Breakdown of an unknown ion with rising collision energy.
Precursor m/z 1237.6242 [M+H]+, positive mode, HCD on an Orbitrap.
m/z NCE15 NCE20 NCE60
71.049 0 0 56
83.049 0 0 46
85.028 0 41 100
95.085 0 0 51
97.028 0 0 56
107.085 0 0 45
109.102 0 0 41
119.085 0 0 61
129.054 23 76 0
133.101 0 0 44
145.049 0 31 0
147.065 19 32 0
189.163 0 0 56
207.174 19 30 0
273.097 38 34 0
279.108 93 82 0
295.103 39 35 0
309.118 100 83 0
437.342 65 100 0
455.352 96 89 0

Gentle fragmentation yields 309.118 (C12H21O9+) as the main ion, while stronger fragmentation makes 85.028 (C4H5O2+) the main ion.
- Suggest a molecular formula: C59H96O27
- Biosynthetic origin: Terpenoids / Triterpenoids
- What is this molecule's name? leiyemudanoside B
- Inferred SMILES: CC1OC(OC2C(CO)OC(OCC3OC(OC(=O)C45CCC(C)(C)CC4C4=CCC6C7(C)CCC(OC8OCC(O)C(OC9OC(CO)C(O)C(O)C9O)C8O)C(C)(CO)C7CCC6(C)C4(C)CC5)C(O)C(O)C3O)C(O)C2O)C(O)C(O)C1O
- Best-known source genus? Akebia
